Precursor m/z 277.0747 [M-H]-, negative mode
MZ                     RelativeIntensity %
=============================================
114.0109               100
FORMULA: C14H15ClN2O2
SMILES: Cn1cc(Cl)cc1C(=O)Nc1ccc(CCO)cc1
NAME: 4-chloro-N-[4-(2-hydroxyethyl)phenyl]-1-methyl-1H-pyrrole-2-carboxamide
INSTRUMENT: Orbitrap ID-X
COLLISION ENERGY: NCE 60
